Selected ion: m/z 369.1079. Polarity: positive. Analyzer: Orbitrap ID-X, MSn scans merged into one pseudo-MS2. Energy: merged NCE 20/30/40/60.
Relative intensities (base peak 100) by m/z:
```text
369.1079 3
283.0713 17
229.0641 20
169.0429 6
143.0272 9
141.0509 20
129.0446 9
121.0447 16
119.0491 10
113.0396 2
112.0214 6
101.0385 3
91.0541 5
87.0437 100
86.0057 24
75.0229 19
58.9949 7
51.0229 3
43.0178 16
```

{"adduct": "[M+H]+", "formula": "C17H18F2N2O3S", "smiles": "CC(c1cc(F)ccc1F)N(C)C(=O)c1cnc(C2(C)OCCO2)s1"}
